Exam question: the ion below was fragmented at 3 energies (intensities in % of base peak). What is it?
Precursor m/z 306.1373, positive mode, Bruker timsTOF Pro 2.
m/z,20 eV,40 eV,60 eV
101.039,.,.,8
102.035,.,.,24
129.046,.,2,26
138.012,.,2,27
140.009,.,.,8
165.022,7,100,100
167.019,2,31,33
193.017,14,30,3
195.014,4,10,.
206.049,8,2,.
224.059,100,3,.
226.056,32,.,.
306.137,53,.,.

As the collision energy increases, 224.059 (C10H11ClN3O+) gives way to 165.022 (C8H6ClN2+) as the dominant ion.
adduct: [M+H]+
fragments: 224.059 C10H11ClN3O+; 193.017 C9H6ClN2O+; 165.022 C8H6ClN2+; 102.035 C7H4N+
formula: C16H20ClN3O
smiles: CN(C(=O)Cc1n[nH]c2c(Cl)cccc12)C1CCCCC1
